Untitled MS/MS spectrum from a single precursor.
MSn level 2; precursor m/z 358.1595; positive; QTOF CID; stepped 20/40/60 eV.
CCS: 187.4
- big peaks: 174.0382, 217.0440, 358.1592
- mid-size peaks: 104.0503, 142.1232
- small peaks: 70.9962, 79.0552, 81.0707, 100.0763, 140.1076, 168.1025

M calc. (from [M+H]+): 358.1595 - 1.0073 = 357.1522 Da
Of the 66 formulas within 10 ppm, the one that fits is C19H23N3O2S (+3.2 ppm, RDBE 10).
Reading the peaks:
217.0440 C11H9N2OS+, loss of C8H15NO
174.0382 C10H8NS+, loss of C9H16N2O2
142.1232 C8H16NO+, loss of C11H8N2OS
104.0503 C7H6N+, loss of C12H18N2O2S
Fragments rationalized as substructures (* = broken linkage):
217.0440 *C(=O)NCc1csc(-c2ccccc2)n1
174.0382 *Cc1csc(-c2ccccc2)n1
142.1232 *N1CCOC(C)(C2CC2)C1
The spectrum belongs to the C19H23N3O2S compound CC1(C2CC2)CN(C(=O)NCc2csc(-c3ccccc3)n2)CCO1.
